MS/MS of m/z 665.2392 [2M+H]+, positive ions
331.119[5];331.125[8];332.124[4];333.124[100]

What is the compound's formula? C15H16F4N2O2. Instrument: Bruker timsTOF Pro 2. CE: 20 eV. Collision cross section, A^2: 233.2.
